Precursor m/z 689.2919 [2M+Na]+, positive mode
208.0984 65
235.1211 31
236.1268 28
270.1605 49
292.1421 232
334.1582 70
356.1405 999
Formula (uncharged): C17H23N3O2S. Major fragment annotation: 356.1405 C17H23N3NaO2S+, 292.1421 C16H19N3NaO+, 270.1605 C16H20N3O+. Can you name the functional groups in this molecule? amide; benzene ring; pyridine. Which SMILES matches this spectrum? CC(CS(C)=O)N(C)C(=O)c1cc(N(C)C)c2ccccc2n1. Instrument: Bruker timsTOF Pro 2. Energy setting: stepped 20/40/60 eV. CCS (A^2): 254.6.
